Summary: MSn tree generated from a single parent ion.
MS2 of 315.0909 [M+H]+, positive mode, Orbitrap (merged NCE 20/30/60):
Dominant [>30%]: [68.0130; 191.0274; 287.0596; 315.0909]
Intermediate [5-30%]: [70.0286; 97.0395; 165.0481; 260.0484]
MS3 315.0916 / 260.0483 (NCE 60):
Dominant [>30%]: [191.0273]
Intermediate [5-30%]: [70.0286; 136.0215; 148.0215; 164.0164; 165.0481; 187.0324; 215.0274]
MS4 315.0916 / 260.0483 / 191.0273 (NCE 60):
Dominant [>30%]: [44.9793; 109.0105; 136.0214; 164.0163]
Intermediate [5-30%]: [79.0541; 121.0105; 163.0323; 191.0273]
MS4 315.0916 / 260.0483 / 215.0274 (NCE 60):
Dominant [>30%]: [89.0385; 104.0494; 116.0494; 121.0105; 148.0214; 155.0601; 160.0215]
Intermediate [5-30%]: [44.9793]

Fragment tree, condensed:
C15H15N4O2S+, minus C3H5N gives C12H10N3O2S+, minus C3H3NO gives C9H7N2OS+
C15H15N4O2S+, minus C3H5N gives C12H10N3O2S+, minus CH3NO gives C11H7N2OS+
formula	C15H14N4O2S
smiles	CCOc1cc(C(=O)Nc2nc3c(C)cccc3s2)ncn1
